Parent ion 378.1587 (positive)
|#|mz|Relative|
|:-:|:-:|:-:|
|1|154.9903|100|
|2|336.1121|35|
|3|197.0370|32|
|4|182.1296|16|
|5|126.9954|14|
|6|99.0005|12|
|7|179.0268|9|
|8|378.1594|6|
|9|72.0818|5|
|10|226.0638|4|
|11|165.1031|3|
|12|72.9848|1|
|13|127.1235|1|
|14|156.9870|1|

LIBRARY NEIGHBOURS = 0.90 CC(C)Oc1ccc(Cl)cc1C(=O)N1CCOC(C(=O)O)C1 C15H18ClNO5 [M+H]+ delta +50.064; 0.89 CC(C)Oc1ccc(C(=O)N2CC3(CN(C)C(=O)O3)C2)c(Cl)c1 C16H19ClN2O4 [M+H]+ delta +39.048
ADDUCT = [M+H]+
CANDIDATE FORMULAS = C12H30Cl2N5O2P (0.0 ppm), C16H25ClFN3O4 (-0.9 ppm), C19H24ClN3O3 (+2.1 ppm), C12H18F3N9O2 (-5.7 ppm), C13H23N5O8 (-8.6 ppm); 96 CHNOPSFCl formulas within 10 ppm
FORMULA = C19H24ClN3O3
FRAGMENTS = 336.1121 C16H19ClN3O3+, 197.0370 C10H10ClO2+, 182.1296 C9H16N3O+, 154.9903 C7H4ClO2+, 126.9954 C6H4ClO+
SMILES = CC(C)Oc1ccc(Cl)cc1C(=O)NC(c1nc(C2CC2)no1)C(C)C
NAME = 5-chloro-N-[1-(3-cyclopropyl-1,2,4-oxadiazol-5-yl)-2-methylpropyl]-2-(propan-2-yloxy)benzamide
INSTRUMENT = Bruker timsTOF Pro 2
COLLISION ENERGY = stepped 20/40/60 eV
CCS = 191.9
